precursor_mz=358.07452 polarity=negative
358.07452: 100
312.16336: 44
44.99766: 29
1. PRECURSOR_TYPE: [M+Cl]-
2. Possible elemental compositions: C13H17N5O3S (-0.3 ppm), C10H18FN5O4S (-3.8 ppm), C15H18ClF4N (-3.9 ppm); 26 CHNOPSFCl formulas within 5 ppm
3. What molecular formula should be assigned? C13H17N5O3S
4. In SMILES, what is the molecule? Cn1nnnc1-c1cccc(S(=O)(=O)N2CCC(CO)C2)c1
5. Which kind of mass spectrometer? Orbitrap ID-X
6. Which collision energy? NCE 15%
